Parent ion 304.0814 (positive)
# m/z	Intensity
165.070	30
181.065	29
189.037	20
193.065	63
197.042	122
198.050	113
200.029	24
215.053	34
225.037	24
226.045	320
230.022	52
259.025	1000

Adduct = [M+H]+
Formula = C16H17NOS2
Precursor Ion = C16H18NOS2+
Neutral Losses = C2H7N (dimethylamine or ethylamine) to 259.025
Rdbe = 9
Smiles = Cc1sc(CN(C)C)c2c1C(=O)c1ccccc1CS2
Instrument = Orbitrap ID-X
Collision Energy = NCE 15/20/60 merged
